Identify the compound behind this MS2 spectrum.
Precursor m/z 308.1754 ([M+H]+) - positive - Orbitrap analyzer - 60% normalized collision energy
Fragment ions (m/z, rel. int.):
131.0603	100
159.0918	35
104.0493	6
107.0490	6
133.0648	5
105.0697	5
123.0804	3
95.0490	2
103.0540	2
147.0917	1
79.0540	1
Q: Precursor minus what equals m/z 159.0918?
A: C9H11NO
Q: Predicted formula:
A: C19H21N3O
Q: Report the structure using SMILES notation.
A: c1ccc2c(c1)c(CNC(=O)c1cc(C)cc(C)c1)nn2CC
Q: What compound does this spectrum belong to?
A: N-[(1-ethyl-1H-indazol-3-yl)methyl]-3,5-dimethylbenzamide
